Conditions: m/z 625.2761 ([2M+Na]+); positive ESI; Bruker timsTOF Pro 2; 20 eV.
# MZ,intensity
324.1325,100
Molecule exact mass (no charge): 301.1426. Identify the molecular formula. C16H19N3O3. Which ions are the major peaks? 324.1325 C16H19N3NaO3+.
